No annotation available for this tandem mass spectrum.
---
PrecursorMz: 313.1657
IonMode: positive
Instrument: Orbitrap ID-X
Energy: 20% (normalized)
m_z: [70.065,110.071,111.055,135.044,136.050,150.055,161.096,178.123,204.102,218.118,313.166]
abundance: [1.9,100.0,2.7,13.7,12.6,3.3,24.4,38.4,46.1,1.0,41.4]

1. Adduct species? [M+H]+
2. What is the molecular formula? C17H20N4O2
3. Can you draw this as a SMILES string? COc1ccc(C2CCCN2C(=O)Nc2ccnc(C)n2)cc1
